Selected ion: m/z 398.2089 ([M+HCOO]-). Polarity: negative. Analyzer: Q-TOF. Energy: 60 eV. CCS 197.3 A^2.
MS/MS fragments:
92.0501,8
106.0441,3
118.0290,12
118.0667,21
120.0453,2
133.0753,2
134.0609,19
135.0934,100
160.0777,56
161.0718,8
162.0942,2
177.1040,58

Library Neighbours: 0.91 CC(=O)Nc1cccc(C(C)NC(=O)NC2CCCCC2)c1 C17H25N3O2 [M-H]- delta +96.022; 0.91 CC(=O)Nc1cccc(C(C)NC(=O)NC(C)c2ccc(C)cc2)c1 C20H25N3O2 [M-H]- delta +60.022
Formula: C21H27N3O2
Smiles: CC(=O)Nc1cccc(C(C)NC(=O)NC(C)c2cc(C)ccc2C)c1
